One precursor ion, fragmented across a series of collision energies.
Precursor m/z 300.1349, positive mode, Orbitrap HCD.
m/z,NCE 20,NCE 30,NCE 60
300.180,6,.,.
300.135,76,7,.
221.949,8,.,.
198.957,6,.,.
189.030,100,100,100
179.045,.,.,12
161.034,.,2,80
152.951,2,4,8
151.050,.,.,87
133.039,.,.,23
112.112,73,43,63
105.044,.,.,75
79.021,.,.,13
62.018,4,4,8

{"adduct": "[M+H-H2O]+", "fragments": "189.030 C9H5N2O3+; 161.034 C8H5N2O2+; 133.039 C7H5N2O+; 112.112 C7H14N+", "formula": "C16H19N3O4", "smiles": "CC(C)(O)C1CCCN1C(=O)c1ccc2[nH]c(=O)c(=O)[nH]c2c1"}
